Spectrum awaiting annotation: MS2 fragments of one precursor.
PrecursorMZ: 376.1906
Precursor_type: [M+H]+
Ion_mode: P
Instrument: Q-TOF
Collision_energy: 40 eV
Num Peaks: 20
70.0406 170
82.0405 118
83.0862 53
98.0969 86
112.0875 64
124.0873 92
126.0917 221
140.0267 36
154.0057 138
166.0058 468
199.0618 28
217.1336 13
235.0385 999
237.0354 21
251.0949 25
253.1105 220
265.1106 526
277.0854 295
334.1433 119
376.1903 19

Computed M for [M+H]+: 376.1906 - 1.0073 = 375.1833
Only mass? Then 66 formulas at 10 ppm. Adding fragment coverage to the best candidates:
C24H25NO3 -0.3 ppm, 99%
C14H23F2N7O3 +0.7 ppm, 99%
C19H26ClN5O +2.0 ppm, 99%
C17H25N7OS -2.1 ppm, 99%
C18H26N5O2P +2.4 ppm, 99%
C19H26ClN5O and C24H25NO3 explain the fragments about equally well. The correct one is C19H26ClN5O (+2.0 ppm, RDBE 9).
Fragment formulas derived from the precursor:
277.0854 C13H14ClN4O+, loss of C6H13N
265.1106 C14H18ClN2O+, loss of C5H9N3
253.1105 C13H18ClN2O+, loss of C6H9N3
235.0385 C10H8ClN4O+, loss of C9H19N
166.0058 C8H5ClNO+, loss of C11H22N4
126.0917 C7H12NO+, loss of C12H15ClN4
70.0406 C2H4N3+, loss of C17H23ClN2O
Correct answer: CC1CCCCN1C(=O)c1ccc(NCc2ncnn2C(C)C)cc1Cl with formula C19H26ClN5O
